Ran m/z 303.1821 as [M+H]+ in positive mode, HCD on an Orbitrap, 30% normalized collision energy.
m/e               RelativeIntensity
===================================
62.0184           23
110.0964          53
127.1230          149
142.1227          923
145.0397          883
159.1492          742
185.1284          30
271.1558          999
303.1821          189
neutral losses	CH4O (methanol) to 271.1558
formula	C16H22N4O2
rdbe	8
groups	amide; methoxy; secondary amine; pyridine; piperidine
smiles	COCC1(CNC(=O)c2c[nH]c3ncccc23)CCNCC1
